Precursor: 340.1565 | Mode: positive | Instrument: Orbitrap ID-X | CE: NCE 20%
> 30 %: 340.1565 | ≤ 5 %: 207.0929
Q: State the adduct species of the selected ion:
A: [M+H]+
Q: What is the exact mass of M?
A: 339.1495
Q: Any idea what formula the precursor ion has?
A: C18H19FN5O+
Q: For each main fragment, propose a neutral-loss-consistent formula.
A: 207.0929 C11H12FN2O+
Q: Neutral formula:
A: C18H18FN5O
Q: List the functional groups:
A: amide; aniline nitrogen; benzene ring; piperazine; imidazole; aryl fluoride
Q: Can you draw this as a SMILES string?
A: Cc1cn2nc(C(=O)N3CCN(c4ccccc4F)CC3)ccc2n1
